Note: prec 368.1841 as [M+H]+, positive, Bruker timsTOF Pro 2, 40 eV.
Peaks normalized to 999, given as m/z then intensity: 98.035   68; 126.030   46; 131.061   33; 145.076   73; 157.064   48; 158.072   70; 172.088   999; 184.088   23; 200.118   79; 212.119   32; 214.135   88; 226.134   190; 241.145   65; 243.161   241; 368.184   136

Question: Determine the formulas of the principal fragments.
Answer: 243.161 C14H19N4+; 226.134 C14H16N3+; 214.135 C13H16N3+; 200.118 C12H14N3+; 172.088 C10H10N3+
Question: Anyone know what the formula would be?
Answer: C18H21N7O2
Question: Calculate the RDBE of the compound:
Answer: 12
Question: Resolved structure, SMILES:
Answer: CC1(C)Cc2c(cnn2-c2ccncc2)CN(C(=O)Cn2cn[nH]c2=O)C1
